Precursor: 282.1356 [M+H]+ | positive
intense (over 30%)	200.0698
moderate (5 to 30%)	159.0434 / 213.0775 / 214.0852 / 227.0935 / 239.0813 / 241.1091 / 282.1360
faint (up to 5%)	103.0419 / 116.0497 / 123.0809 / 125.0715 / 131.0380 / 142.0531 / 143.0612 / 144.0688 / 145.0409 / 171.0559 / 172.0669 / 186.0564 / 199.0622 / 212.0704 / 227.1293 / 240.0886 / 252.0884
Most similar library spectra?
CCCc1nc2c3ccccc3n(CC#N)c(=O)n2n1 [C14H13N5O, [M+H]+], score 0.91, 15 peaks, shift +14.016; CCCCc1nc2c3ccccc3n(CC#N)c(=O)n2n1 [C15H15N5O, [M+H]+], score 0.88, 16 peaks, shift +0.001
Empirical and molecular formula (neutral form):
C15H15N5O
Annotated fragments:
252.0884 C13H10N5O+, 241.1091 C13H13N4O+, 239.0813 C12H9N5O+, 227.0935 C12H11N4O+, 214.0852 C11H10N4O+, 213.0775 C11H9N4O+, 200.0698 C10H8N4O+, 199.0622 C10H7N4O+
Inferred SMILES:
CC(C)Cc1nc2c3ccccc3n(CC#N)c(=O)n2n1
Instrument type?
Bruker timsTOF Pro 2
Collision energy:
40 eV
CCS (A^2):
169.3
